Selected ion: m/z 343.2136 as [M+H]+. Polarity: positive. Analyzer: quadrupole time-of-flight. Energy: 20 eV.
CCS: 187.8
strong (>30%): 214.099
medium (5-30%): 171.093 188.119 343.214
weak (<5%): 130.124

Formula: C19H26N4O2
What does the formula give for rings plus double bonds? 9
In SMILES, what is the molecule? COCC1(CNC(=O)NCc2nc3ccccc3n2C2CC2)CCC1
